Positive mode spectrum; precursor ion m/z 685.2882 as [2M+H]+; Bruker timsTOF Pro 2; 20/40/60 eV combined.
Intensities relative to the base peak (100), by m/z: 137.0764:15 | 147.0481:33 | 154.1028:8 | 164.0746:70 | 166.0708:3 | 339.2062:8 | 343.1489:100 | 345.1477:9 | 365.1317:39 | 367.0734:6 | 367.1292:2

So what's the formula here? C16H23FN2O3S. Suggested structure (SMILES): Cc1cc(F)ccc1CCNC(=O)NCC1CCS(=O)(=O)CC1.
